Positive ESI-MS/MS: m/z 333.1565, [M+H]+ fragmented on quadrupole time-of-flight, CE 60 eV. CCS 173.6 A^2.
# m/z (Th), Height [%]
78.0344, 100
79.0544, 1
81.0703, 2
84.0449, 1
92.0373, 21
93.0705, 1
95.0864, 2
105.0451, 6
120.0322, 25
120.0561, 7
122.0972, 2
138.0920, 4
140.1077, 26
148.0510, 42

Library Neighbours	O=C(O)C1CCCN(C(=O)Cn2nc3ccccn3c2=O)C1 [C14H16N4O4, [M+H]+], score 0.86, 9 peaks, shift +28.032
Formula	C16H20N4O4
Smiles	O=C(O)CCC1CCCCN1C(=O)Cn1nc2ccccn2c1=O
